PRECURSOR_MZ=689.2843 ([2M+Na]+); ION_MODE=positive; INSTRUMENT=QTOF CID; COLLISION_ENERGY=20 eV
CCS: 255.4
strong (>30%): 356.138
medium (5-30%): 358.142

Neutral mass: 333.1477
Elemental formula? C20H19N3O2
